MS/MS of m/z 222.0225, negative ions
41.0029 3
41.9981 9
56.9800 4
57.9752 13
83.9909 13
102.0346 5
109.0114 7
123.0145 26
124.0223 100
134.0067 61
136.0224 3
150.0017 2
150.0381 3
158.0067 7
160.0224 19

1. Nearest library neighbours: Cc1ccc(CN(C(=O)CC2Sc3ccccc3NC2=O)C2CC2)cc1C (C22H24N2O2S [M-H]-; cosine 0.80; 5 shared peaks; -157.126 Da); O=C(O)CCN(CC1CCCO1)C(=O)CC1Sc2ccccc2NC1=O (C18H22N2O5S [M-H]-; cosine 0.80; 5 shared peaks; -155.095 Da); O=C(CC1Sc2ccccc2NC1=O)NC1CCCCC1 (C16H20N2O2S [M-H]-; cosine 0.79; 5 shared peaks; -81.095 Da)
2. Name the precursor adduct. [M-H]-
3. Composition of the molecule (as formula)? C10H9NO3S
4. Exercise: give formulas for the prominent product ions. 160.0224 C9H6NS-, 158.0067 C9H4NS-, 134.0067 C7H4NS-, 124.0223 C6H6NS-, 123.0145 C6H5NS-, 83.9909 C3H2NS-, 57.9752 CNS-, 41.9981 CNO-
5. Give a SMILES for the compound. O=C(O)CC1Sc2ccccc2NC1=O
6. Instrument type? Orbitrap ID-X
7. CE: NCE 60%
